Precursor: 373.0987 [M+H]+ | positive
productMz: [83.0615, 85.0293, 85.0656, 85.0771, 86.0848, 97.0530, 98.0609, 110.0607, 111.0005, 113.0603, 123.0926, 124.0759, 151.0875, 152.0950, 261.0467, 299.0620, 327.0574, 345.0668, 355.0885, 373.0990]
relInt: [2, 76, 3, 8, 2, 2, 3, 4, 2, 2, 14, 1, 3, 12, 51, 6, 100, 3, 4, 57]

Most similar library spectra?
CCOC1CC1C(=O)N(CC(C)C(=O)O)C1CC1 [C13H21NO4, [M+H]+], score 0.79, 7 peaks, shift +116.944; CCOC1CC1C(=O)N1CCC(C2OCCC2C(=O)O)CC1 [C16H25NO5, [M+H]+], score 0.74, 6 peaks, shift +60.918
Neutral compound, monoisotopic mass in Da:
372.0911
Identify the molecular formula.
C16H21ClN2O4S
Fragment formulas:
327.0574 C14H16ClN2O3S+, 261.0467 C10H14ClN2O2S+, 152.0950 C8H12N2O+, 123.0926 C7H11N2+, 85.0293 C4H5O2+
What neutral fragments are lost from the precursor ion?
C2H6O (ethanol) to 327.0574
Assigned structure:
CCOC1CC1C(=O)N1CCN(S(=O)(=O)c2ccccc2Cl)CC1
Instrument:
Bruker timsTOF Pro 2
Collision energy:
20/40/60 eV combined
CCS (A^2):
179.7
